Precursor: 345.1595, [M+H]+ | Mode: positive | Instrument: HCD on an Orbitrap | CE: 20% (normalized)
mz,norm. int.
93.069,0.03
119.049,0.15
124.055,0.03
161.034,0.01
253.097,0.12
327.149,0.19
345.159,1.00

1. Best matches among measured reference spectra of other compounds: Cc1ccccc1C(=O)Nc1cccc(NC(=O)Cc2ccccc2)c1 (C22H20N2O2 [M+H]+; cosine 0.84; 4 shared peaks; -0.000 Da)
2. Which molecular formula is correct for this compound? C22H20N2O2
3. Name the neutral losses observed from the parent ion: H2O (water) to 327.149
4. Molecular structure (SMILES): Cc1ccc(C(=O)Nc2cccc(NC(=O)c3ccc(C)cc3)c2)cc1
